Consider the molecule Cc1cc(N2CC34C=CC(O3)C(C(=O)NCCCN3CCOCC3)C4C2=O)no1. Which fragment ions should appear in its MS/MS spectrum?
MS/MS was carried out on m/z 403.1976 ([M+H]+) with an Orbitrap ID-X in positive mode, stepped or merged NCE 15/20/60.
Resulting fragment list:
110.0233 36 C5H4NO2+
138.0546 61 C7H8NO2+
225.1233 100 C11H17N2O3+
403.1982 3 C20H27N4O5+
